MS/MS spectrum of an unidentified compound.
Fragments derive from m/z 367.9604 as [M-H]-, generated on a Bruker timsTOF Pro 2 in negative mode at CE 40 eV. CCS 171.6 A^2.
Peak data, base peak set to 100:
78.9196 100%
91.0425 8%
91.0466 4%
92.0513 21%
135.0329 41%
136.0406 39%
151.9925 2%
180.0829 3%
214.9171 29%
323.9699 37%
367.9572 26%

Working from [M-H]-: M = 367.9604 + 1.0073 = 368.9677 Da.
Allowing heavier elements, C14H12BrNO4S fits at +1.7 ppm (RDBE 9).
Fragment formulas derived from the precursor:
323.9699 C13H11BrNO2S-, loss of carbon dioxide (CO2)
214.9171 C7H4BrOS-, loss of C7H7NO3
136.0406 C7H6NO2-, loss of C7H5BrO2S
135.0329 C7H5NO2-, loss of C7H6BrO2S
92.0513 C6H6N-, loss of C8H5BrO4S
91.0425 C6H5N-, loss of C8H6BrO4S
78.9196 Br-, loss of C14H11NO4S; bromide
This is 4-(5-bromo-2-methylbenzenesulfonamido)benzoic acid (C14H12BrNO4S): Cc1ccc(Br)cc1S(=O)(=O)Nc1ccc(C(=O)O)cc1
